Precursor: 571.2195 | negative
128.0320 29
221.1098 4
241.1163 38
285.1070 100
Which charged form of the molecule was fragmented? [2M-H]-
Elemental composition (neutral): C13H16F2N2O3
What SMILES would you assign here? CC(C)(C)C(NC(=O)c1ccc(C(F)F)nc1)C(=O)O
MS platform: Bruker timsTOF Pro 2
Which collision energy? stepped 20/40/60 eV
Collision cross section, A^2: 230.8
